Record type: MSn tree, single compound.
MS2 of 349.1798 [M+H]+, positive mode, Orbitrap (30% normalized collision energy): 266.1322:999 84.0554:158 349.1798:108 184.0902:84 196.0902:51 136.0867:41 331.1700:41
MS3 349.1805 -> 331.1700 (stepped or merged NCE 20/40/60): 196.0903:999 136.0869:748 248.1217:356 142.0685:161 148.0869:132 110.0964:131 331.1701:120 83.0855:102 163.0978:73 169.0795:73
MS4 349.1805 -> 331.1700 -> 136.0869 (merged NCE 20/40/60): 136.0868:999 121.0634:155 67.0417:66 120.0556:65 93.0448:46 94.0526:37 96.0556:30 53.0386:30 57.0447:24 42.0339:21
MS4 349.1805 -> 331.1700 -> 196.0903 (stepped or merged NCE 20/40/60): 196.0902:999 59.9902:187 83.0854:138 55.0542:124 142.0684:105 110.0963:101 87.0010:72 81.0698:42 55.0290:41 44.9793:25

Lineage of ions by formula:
C16H25N6OS+ -(H2O)-> C16H23N6S+ -(C9H13N3S)-> C7H10N3+
C16H25N6OS+ -(H2O)-> C16H23N6S+ -(C7H9N3)-> C9H14N3S+
Which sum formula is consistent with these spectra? C16H24N6OS. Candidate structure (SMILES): Cn1ncnc1C1(O)CCN(c2nc(C3CCCCC3)ns2)CC1.
